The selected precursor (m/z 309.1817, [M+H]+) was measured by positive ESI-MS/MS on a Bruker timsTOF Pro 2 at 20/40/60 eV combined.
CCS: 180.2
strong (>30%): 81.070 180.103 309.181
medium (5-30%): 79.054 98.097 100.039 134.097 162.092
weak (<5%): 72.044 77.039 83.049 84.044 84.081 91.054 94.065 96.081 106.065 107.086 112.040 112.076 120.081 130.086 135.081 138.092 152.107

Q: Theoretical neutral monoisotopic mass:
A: 308.1736
Q: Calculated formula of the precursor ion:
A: C16H25N2O4+
Q: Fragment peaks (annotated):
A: 180.103 C10H14NO2+, 162.092 C10H12NO+, 135.081 C9H11O+, 134.097 C9H12N+, 100.039 C4H6NO2+, 98.097 C6H12N+, 81.070 C6H9+, 79.054 C6H7+
Q: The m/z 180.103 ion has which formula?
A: C10H14NO2+
Q: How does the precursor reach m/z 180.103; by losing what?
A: C6H11NO2
Q: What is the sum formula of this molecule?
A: C16H24N2O4
Q: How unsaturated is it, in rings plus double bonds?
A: 6
Q: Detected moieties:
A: carboxylic acid; amide; pyrrolidine
Q: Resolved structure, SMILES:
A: CC(C)(C)c1cnc(CCC(=O)N2CC(C)C(C(=O)O)C2)o1
